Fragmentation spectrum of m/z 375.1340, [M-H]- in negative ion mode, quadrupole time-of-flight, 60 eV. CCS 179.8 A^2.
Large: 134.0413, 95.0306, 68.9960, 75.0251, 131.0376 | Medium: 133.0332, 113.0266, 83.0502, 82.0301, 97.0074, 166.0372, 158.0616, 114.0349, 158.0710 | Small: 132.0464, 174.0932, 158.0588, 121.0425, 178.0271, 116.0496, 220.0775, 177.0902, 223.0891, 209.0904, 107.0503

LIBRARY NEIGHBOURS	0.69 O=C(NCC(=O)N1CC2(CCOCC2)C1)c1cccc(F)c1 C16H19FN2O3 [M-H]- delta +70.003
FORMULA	C17H20F4N2O3
FRAGMENTS	134.0413 C8H5FN-, 95.0306 C6H4F-, 68.9960 CF3-
SMILES	CC(C)C(NC(=O)c1ccccc1F)C(=O)N1CCC(O)(C(F)(F)F)C1
NAME	2-fluoro-N-{1-[3-hydroxy-3-(trifluoromethyl)pyrrolidin-1-yl]-3-methyl-1-oxobutan-2-yl}benzamide
